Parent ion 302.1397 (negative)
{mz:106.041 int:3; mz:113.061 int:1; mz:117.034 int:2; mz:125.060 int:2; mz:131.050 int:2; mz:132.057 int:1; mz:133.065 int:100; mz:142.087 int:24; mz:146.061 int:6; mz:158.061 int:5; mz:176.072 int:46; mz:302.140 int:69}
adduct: [M-H]-
neutral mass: 303.1471
candidate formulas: C17H21NO4 (-0.3 ppm), C9H23ClFN5O3 (-1.2 ppm), C10H21N7O2S (-2.5 ppm), C18H17N5 (-4.7 ppm); 23 CHNOPSFCl formulas within 10 ppm
formula: C17H21NO4
smiles: O=C(O)C(CNC(=O)C1COc2ccccc2C1)CC1CC1
instrument: Bruker timsTOF Pro 2
collision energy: stepped 20/40/60 eV
ccs: 180.0
